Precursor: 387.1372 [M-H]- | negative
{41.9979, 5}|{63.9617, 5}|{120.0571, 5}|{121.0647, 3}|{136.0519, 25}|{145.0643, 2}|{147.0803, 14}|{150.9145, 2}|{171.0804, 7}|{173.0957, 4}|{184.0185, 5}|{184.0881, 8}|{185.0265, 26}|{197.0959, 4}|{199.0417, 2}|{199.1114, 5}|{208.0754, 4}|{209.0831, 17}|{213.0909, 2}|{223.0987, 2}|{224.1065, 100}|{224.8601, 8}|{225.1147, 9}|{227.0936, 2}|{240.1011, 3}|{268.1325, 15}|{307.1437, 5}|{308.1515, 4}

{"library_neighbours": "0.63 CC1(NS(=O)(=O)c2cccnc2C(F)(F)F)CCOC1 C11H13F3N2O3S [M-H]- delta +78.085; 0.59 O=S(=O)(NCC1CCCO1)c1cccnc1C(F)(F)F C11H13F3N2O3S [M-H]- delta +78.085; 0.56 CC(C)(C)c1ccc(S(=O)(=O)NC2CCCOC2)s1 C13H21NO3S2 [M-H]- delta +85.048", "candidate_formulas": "C14H25N6O3PS (-0.4 ppm), C20H24N2O4S (-3.1 ppm), C11H23F6N4O2P (-4.7 ppm); 64 CHNOPSFCl formulas within 5 ppm", "formula": "C20H24N2O4S", "fragments": "185.0265 C8H9O3S-, 121.0647 C8H9O-, 120.0571 C8H8O-, 63.9617 O2S-, 41.9979 CNO-", "diagnostic_ions": "41.9979 = cyanate", "smiles": "COc1c(C)cc(S(=O)(=O)Nc2ccc(CC(=O)NC3CC3)cc2)cc1C", "instrument": "Orbitrap ID-X", "collision_energy": "NCE 60%"}
